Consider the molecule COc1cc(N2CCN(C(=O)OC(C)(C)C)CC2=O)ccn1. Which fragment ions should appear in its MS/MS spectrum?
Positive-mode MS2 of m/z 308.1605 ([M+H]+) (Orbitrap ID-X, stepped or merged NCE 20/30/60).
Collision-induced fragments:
252.0979:100[C11H14N3O4+] 180.1130:69[C9H14N3O+] 208.1081:28[C10H14N3O2+] 137.0707:22[C7H9N2O+] 151.0863:14[C8H11N2O+] 308.1603:10[C15H22N3O4+] 123.0676:2[C7H9NO+] 126.0547:2[C6H8NO2+]
